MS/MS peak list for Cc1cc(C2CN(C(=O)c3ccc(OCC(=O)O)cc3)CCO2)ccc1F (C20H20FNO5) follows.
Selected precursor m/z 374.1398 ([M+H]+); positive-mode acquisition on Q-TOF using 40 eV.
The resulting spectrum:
- high [>30%]: 121.0289 [C7H5O2+], 179.0343 [C9H7O4+]
- low [<5%]: 123.0613 [C8H8F+], 137.0405 [C8H6FO+], 196.0691
